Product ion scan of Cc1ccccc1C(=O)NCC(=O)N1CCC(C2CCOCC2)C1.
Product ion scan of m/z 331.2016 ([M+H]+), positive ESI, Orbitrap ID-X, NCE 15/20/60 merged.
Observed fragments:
m/z: 91.054; Int: 356 / m/z: 109.065; Int: 103 / m/z: 119.049; Int: 533 / m/z: 156.138; Int: 1000 / m/z: 176.071; Int: 89 / m/z: 331.202; Int: 90
